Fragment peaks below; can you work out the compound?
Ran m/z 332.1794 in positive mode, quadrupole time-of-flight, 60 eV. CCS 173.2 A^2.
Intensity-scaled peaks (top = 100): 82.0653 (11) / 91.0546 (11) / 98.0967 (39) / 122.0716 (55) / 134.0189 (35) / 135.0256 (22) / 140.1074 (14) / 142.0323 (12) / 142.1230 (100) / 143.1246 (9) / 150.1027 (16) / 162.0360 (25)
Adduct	[M+H]+
Neutral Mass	331.1718
Precursor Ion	C18H26N3OS+
Fragments	162.0360 C9H8NS+; 142.1230 C8H16NO+; 98.0967 C6H12N+
Formula	C18H25N3OS
Rdbe	8
Groups	alcohol, secondary amine, tertiary amine, benzene ring, piperidine, thiazole
Smiles	OCCN1CCC(CNCc2nc(-c3ccccc3)cs2)CC1
Name	2-[4-({[(4-phenyl-1,3-thiazol-2-yl)methyl]amino}methyl)piperidin-1-yl]ethan-1-ol
